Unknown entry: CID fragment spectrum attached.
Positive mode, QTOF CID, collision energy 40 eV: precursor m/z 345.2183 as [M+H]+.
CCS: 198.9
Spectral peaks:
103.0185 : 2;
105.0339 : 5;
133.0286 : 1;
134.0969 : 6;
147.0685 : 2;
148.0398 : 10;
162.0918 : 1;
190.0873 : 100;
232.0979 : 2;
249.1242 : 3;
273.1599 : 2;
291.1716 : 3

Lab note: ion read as [M+H]+, so M = 345.2183 - 1.0073 = 344.2110 Da.
The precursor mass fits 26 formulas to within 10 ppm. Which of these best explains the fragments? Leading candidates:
C13H28N8OS +1.0 ppm, 87%
C11H30FN6O3P +2.7 ppm, 80%
C20H28N2O3 +3.0 ppm, 98%
C15H29ClN6O +5.5 ppm, 82%
We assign C20H28N2O3, which fits the MS/MS peaks best (+3.0 ppm; RDBE = 8).
What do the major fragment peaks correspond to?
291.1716 C16H23N2O3+, loss of C4H6
190.0873 C11H12NO2+, loss of C9H17NO
148.0398 C8H6NO2+, loss of C12H23NO
134.0969 C9H12N+, loss of C11H17NO3
105.0339 C7H5O+, loss of C13H24N2O2; benzoyl
These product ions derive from CC(C)NC(=O)c1ccc(C(=O)N2CCC(OCC3CC3)CC2)cc1, molecular formula C20H28N2O3.
